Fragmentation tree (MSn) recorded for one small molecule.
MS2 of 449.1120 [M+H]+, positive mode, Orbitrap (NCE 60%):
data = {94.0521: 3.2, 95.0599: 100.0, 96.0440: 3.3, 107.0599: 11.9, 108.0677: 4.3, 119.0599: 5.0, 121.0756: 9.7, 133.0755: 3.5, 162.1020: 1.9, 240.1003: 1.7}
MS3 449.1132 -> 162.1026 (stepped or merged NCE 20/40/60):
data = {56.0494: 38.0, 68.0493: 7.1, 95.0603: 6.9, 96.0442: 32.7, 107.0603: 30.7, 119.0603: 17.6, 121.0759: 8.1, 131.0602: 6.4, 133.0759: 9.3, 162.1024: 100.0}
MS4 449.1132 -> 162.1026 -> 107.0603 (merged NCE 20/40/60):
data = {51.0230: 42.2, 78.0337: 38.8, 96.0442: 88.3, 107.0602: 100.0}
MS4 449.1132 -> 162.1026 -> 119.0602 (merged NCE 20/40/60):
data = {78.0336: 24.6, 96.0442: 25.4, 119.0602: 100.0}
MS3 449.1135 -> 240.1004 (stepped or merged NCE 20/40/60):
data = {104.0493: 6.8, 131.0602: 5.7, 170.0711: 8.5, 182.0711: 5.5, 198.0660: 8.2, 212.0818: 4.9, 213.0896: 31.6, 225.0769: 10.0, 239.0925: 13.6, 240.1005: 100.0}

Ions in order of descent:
C20H25N4O2S3+ -(C11H13NO2S3)-> C9H12N3+ -(C3H5N)-> C6H7N2+
C20H25N4O2S3+ -(C11H13NO2S3)-> C9H12N3+ -(C2H5N)-> C7H7N2+
FORMULA: C20H24N4O2S3
SMILES: CC(C)(C)c1csc(-c2csc(S(=O)(=O)N3CCN(c4ccccn4)CC3)c2)n1
NAME: 1-{[4-(4-TERT-BUTYL-1,3-THIAZOL-2-YL)THIOPHEN-2-YL]SULFONYL}-4-(PYRIDIN-2-YL)PIPERAZINE
